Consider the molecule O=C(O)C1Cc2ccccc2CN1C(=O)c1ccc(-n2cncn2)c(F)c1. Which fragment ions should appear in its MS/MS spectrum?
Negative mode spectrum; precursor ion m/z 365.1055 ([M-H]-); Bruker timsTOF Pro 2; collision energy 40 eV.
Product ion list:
strong (>30%): 162.047 [C8H5FN3-]
medium (5-30%): 115.030 142.041 [C8H4N3-] 158.061 [C10H8NO-] 257.072 259.086
weak (<5%): 130.065 [C9H8N-] 135.036 301.110 [C18H13N4O-]
CCS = 203.2
